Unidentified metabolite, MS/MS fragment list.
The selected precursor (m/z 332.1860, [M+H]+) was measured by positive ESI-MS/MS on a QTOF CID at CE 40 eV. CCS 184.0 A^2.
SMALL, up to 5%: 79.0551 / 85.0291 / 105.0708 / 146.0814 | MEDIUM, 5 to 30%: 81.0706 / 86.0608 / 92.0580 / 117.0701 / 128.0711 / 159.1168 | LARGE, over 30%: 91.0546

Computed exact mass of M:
331.1784
From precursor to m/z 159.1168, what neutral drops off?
C7H11NO4
Key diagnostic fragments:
91.0546 = benzyl/tropylium
Molecular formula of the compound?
C19H25NO4
Total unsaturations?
8
What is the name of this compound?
2-[4-(4-phenylcyclohexanecarbonyl)morpholin-2-yl]acetic acid
Report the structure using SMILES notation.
O=C(O)CC1CN(C(=O)C2CCC(c3ccccc3)CC2)CCO1
